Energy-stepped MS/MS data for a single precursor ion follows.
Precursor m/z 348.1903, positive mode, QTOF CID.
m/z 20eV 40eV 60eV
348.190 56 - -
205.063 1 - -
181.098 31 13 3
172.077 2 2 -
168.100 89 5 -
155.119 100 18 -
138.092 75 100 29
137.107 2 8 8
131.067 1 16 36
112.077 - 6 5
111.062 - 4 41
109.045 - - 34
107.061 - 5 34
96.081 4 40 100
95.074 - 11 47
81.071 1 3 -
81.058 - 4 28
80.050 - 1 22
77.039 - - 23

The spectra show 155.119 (C8H15N2O+) as the strongest signal at low energy, with 96.081 (C6H10N+) taking its place at high energy.
ADDUCT: [M+H]+
FRAGMENTS: 181.098 C9H13N2O2+, 168.100 C7H13F3N+, 155.119 C8H15N2O+, 131.067 C7H9F2+, 109.045 C7H6F+, 96.081 C6H10N+, 95.074 C6H9N+, 81.058 C5H7N+
FORMULA: C16H24F3N3O2
SMILES: Cc1noc(C)c1CC(C)NC(=O)NC1CCC(C(F)(F)F)CC1
